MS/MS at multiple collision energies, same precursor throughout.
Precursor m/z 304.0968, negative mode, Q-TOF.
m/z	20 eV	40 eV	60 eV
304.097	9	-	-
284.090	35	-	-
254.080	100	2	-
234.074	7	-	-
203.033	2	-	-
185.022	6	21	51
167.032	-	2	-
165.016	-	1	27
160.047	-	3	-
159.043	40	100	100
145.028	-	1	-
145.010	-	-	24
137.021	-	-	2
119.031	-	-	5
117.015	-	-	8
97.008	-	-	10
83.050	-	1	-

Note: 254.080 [C13H11F3NO-] is the top peak at low CE, replaced by 159.043 [C8H6F3-] once the energy is high.
State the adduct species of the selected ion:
[M-H]-
What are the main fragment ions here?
284.090 C14H13F3NO2-; 254.080 C13H11F3NO-; 185.022 C9H4F3O-; 159.043 C8H6F3-; 97.008 C8H-
Write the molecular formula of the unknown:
C14H15F4NO2
Annotation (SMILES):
O=C(Cc1cccc(C(F)(F)F)c1)N1CC(F)CC1CO
